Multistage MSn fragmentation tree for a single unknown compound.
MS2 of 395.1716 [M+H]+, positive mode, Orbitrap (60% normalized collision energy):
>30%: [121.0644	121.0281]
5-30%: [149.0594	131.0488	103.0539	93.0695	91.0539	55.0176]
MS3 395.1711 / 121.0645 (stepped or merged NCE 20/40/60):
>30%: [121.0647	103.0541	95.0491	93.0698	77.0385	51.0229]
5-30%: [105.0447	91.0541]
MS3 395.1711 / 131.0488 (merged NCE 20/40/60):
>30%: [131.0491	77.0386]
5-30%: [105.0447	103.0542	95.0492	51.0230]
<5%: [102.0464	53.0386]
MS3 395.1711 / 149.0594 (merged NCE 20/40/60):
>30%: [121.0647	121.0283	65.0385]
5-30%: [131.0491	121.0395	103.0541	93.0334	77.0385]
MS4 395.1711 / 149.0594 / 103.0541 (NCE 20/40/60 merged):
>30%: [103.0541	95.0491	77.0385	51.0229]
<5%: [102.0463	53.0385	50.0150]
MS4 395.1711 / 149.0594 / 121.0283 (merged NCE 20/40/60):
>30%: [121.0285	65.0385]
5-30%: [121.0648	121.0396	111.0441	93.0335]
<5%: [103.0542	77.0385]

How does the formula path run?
C21H23N4O4+, minus C13H14N4O3 gives C8H9O+
C21H23N4O4+, minus C12H16N4O3 gives C9H7O+
C21H23N4O4+, minus C12H14N4O2 gives C9H9O2+, minus CH2O2 gives C8H7+
C21H23N4O4+, minus C12H14N4O2 gives C9H9O2+, minus C2H4 gives C7H5O2+
{"formula": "C21H22N4O4", "smiles": "CCOc1ccccc1C(=O)N1CCC(n2c(=O)[nH]c3ncccc3c2=O)CC1"}
